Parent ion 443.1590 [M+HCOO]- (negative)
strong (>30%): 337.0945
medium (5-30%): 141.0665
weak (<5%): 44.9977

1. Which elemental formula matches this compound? C19H27ClN2O5
2. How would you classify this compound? Hybrid peptides
3. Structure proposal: c1cc(Cl)ccc1C(CC(=O)OC)NC(=O)C(NC(=O)OC(C)C)C(C)C
4. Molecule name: (S,S)-Valifenalate
5. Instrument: Orbitrap ID-X
6. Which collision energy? NCE 15%
